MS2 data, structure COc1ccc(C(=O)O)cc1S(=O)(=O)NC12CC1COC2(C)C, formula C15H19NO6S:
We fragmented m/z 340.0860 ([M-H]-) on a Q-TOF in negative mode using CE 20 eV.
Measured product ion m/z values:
340.085:100% <C15H18NO6S->
190.054:91% <C7H12NO3S->
308.059:60% <C14H14NO5S->
296.096:52% <C14H18NO4S->
264.069:6% <C13H14NO3S->
170.003:5% <C7H6O3S->
171.012:4% <C7H7O3S->
215.002:3% <C8H7O5S->
Ion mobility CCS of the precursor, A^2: 183.4
